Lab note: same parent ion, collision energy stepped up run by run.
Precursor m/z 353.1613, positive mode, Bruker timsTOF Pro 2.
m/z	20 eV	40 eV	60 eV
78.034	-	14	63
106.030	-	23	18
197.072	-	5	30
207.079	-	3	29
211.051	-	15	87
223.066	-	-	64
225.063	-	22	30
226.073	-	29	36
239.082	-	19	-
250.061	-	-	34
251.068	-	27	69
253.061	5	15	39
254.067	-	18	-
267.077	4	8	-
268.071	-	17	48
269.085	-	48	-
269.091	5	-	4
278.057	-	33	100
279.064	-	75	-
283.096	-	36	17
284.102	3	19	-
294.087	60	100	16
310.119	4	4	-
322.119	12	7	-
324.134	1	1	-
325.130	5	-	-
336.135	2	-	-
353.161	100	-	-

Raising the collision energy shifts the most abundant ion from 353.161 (C19H21N4O3+) to 278.057 (C15H8N3O3+).
{"adduct": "[M+H]+", "fragments": "322.119 C18H16N3O3+; 294.087 C16H12N3O3+; 284.102 C15H14N3O3+; 278.057 C15H8N3O3+; 268.071 C14H10N3O3+; 253.061 C14H9N2O3+; 250.061 C14H8N3O2+; 239.082 C14H11N2O2+", "formula": "C19H20N4O3", "smiles": "c1cccc(OC)c1-c1cc(C(=O)N2CCC(N)C2)c2c(C)noc2n1"}
